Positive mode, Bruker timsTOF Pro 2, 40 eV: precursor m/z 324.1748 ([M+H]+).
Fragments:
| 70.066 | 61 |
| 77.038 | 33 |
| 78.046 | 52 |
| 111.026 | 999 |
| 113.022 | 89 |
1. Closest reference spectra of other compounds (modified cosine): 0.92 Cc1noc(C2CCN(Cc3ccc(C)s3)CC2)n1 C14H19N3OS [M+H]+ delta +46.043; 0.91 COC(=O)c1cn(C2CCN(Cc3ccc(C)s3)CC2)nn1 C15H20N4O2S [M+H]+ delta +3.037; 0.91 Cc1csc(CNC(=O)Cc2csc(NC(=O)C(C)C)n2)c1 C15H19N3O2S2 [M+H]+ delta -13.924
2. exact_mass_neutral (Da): 323.1667
3. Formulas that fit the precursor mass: C14H19F2N7 (+1.6 ppm), C16H25N3O2S (+2.4 ppm), C17H26NO3P (+7.7 ppm); 28 CHNOPSFCl formulas within 10 ppm
4. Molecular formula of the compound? C16H25N3O2S
5. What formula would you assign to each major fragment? 111.026 C6H7S+, 70.066 C4H8N+
6. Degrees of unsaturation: 6
7. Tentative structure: Cc1ccsc1CN(C)C(=O)C1CCCN1C(=O)NC(C)C
